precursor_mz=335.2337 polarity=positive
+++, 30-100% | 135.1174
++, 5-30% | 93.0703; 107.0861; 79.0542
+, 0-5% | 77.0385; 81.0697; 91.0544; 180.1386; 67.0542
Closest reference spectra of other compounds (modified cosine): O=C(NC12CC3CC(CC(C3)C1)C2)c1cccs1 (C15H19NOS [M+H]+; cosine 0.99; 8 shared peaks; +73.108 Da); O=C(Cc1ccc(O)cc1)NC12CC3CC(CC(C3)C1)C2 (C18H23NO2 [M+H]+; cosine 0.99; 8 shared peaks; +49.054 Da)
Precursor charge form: [M+H]+
Formula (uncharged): C19H30N2O3
Precursor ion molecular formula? C19H31N2O3+
Main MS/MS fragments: 135.1174 C10H15+; 107.0861 C8H11+; 93.0703 C7H9+; 81.0697 C6H9+; 79.0542 C6H7+
Give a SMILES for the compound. O=C(CCNC(=O)C12CC3CC(CC(C3)C1)C2)NCC1CCOC1
Which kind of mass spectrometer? Bruker timsTOF Pro 2
Energy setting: 60 eV
Collision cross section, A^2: 190.3
